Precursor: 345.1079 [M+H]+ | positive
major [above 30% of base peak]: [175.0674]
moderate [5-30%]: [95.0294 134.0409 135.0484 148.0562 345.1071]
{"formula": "C18H17FN2O2S", "smiles": "O=S(=O)(CCc1ccccc1)Cc1ccn(-c2cccc(F)c2)n1", "instrument": "Bruker timsTOF Pro 2", "collision_energy": "20/40/60 eV combined"}
